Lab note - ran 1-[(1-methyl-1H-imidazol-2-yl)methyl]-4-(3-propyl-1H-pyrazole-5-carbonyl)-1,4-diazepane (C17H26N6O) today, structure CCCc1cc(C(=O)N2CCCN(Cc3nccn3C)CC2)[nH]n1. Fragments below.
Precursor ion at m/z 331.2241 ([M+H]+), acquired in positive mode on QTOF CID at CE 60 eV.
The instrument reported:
mz:95.061 ab:34 [C5H7N2+]
mz:108.032 ab:4
mz:137.072 ab:100 [C7H9N2O+]
mz:177.090 ab:3
mz:194.130 ab:4 [C10H16N3O+]
mz:206.129 ab:37 [C11H16N3O+]
CCS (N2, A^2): 182.6
